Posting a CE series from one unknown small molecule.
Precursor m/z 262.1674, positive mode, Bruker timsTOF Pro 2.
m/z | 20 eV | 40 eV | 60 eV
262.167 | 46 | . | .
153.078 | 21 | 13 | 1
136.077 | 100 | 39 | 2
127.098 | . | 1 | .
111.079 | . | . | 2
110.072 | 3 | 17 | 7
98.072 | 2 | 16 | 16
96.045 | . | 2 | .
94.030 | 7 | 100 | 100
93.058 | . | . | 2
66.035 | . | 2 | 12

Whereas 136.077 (C8H10NO+) is the most intense fragment under gentle conditions, 94.030 (C5H4NO+) prevails under harsh ones.
How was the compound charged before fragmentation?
[M+H]+
Note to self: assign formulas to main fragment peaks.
153.078 C6H9N4O+; 136.077 C8H10NO+; 110.072 C5H8N3+; 98.072 C4H8N3+; 94.030 C5H4NO+; 66.035 C4H4N+
What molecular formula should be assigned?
C13H19N5O
Candidate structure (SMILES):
Cc1nnc(CNC(=O)c2cccn2C(C)C)n1C
